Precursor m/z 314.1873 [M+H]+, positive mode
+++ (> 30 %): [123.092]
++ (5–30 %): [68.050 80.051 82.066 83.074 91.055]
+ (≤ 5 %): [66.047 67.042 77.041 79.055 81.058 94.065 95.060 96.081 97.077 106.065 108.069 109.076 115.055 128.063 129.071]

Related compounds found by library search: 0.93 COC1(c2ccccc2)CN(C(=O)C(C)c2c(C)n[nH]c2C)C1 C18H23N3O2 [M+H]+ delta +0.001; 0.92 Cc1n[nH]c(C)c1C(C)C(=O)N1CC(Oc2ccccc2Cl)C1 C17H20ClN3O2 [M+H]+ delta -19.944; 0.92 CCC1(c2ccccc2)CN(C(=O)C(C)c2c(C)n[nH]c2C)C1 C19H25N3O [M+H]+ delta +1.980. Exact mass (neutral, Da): 313.1790. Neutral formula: C18H23N3O2. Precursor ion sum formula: C18H24N3O2+. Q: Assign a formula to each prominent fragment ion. 123.092 C7H11N2+, 91.055 C7H7+, 83.074 C5H9N+, 82.066 C5H8N+, 80.051 C5H6N+, 68.050 C4H6N+, 67.042 C4H5N+. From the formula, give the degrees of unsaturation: 9. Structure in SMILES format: Cc1n[nH]c(C)c1C(C)C(=O)N1CC(CO)(c2ccccc2)C1. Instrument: Bruker timsTOF Pro 2. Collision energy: 60 eV. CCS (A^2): 185.0.
